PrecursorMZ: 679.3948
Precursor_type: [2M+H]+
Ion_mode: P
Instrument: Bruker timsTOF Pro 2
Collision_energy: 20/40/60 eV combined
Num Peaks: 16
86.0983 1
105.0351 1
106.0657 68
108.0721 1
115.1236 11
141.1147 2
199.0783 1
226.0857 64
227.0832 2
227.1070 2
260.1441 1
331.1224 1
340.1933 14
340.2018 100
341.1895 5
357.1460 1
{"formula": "C20H25N3O2", "fragments": "340.2018 C20H26N3O2+, 226.0857 C14H12NO2+, 115.1236 C6H15N2+, 106.0657 C7H8N+", "name": "N-{4-[(4-ethylpiperazin-1-yl)methyl]phenyl}-2-hydroxybenzamide", "smiles": "c1ccc(O)c(C(=O)Nc2ccc(CN3CCN(CC)CC3)cc2)c1"}
